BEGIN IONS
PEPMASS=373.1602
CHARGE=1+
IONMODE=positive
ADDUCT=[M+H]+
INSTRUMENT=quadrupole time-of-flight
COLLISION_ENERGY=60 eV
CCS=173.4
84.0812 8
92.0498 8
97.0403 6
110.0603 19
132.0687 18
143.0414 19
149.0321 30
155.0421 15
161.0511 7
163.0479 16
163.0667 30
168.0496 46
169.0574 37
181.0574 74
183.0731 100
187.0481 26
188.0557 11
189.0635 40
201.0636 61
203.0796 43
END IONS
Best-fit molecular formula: C15H19F3N6O2. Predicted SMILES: Cc1nc(CNC(=O)N(C)CC2CCc3nc(C(F)(F)F)cn3C2)no1.
